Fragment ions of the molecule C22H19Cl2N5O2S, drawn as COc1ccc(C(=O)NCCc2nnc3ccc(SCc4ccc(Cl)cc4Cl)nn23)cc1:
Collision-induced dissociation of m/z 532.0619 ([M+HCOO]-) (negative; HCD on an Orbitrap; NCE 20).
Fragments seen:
DOMINANT | 296.113, 486.054
INTERMEDIATE | 44.998
MINOR | 450.076
